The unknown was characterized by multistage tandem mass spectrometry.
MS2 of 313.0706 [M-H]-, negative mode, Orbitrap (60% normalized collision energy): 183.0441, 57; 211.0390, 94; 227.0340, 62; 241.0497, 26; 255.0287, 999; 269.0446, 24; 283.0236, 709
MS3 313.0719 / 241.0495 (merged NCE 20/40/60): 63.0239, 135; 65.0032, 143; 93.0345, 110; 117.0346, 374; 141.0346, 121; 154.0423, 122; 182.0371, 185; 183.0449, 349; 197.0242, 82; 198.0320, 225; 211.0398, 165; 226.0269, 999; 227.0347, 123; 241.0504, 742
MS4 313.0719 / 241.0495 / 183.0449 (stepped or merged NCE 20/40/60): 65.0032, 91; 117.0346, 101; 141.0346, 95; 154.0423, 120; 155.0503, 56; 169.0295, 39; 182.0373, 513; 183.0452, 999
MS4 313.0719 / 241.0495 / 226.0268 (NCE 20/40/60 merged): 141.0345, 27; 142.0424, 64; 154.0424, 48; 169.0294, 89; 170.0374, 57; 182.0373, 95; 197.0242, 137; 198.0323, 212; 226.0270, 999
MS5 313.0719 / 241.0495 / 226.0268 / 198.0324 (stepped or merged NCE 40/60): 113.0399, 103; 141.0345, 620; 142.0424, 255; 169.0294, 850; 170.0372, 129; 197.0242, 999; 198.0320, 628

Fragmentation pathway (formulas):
C17H13O6-, minus C3H4O2 gives C14H9O4-, minus C2H2O2 gives C12H7O2-
C17H13O6-, minus C3H4O2 gives C14H9O4-, minus CH3 gives C13H6O4-, minus CO gives C12H6O3-
- Suggest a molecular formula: C17H14O6
- Biosynthetic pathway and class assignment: Shikimates and Phenylpropanoids > Flavonoids
- Top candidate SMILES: c1cc(OC)ccc1-c1oc2cc(O)cc(O)c2c(=O)c1OC
- So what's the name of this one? Ermanin
